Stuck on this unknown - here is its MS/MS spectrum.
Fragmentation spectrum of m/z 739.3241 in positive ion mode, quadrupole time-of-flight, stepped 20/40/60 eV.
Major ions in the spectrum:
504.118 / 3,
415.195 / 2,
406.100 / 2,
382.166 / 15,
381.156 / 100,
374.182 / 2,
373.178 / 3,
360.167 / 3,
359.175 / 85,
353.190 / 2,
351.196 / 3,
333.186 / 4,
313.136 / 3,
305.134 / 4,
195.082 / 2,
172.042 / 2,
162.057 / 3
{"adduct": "[2M+Na]+", "neutral_mass": "358.1681", "precursor_ion": "C46H44N4NaO4+", "formula": "C23H22N2O2", "rdbe": "14", "groups": "amide; benzene ring; pyridine; pyrrolidine", "smiles": "O=C(c1cc2ccccc2c(=O)[nH]1)N1CC(c2ccccc2)C2CCCC21"}
